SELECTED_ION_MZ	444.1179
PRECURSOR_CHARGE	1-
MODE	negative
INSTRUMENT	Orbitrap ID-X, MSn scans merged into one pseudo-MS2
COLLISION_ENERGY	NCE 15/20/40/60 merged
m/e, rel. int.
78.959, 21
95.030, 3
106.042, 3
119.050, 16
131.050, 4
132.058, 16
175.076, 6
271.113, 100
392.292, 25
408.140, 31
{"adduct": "[M+Cl]-", "formula": "C24H21F2NO3", "precursor_ion": "C24H21ClF2NO3-", "class": "Organoheterocyclic compounds > Lactams > Beta lactams", "name": "Ezetimibe", "smiles": "O=C1C(CCC(O)c2ccc(F)cc2)C(c2ccc(O)cc2)N1c1ccc(F)cc1"}
